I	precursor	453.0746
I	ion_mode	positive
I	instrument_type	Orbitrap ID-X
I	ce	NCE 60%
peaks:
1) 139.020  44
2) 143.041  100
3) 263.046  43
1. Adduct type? [M+H]+
2. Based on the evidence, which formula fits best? C20H18F2N2O4S2
3. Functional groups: aniline nitrogen; sulfonamide; benzene ring; aryl fluoride
4. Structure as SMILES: Cc1ccc(S(=O)(=O)Nc2cc(F)c(F)cc2NS(=O)(=O)c2ccc(C)cc2)cc1
